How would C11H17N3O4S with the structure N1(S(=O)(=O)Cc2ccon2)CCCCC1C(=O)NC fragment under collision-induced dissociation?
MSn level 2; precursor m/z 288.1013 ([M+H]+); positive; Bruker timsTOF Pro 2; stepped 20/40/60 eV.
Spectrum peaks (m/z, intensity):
- 68.050,13
- 80.050,3
- 81.058,3
- 82.029,16
- 82.065,22
- 83.073,37
- 84.081,100
- 96.081,45
- 137.108,2
- 143.119,99
- 165.103,37
- 229.065,63
- 231.063,5
- 288.103,13
Ion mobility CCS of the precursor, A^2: 156.7
